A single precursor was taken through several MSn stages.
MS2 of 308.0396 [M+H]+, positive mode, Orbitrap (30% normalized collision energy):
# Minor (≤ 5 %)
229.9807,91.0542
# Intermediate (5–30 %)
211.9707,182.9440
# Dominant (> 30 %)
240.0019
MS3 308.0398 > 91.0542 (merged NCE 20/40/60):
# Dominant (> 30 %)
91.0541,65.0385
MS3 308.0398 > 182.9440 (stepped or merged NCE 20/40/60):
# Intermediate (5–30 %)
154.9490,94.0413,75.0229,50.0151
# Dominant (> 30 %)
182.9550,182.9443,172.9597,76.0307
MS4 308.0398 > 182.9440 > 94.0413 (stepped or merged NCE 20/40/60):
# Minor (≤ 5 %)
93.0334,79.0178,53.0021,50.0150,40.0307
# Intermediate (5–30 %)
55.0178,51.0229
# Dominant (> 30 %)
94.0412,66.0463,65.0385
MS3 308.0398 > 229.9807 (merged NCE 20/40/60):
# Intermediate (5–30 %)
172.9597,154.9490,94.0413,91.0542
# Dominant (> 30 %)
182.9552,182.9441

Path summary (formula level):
C13H15BrN3O+ -(C6H11N3)-> C7H4BrO+
formula: C13H14BrN3O
smiles: c1cn(CCCNC(=O)c2cccc(Br)c2)cn1
